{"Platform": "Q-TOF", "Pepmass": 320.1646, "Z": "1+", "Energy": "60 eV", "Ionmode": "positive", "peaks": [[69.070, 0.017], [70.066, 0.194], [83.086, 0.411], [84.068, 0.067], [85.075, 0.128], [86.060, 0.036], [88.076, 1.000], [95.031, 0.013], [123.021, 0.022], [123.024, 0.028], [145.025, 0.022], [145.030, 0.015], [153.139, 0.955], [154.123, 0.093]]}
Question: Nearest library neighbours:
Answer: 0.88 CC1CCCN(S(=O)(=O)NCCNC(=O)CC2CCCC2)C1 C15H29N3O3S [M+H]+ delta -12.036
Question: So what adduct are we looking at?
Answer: [M+H]+
Question: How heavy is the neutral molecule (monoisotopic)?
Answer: 319.1566
Question: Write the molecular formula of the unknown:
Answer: C13H25N3O4S
Question: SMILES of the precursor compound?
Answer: O=C(CC1CCCC1)NCCNS(=O)(=O)N1CCOCC1
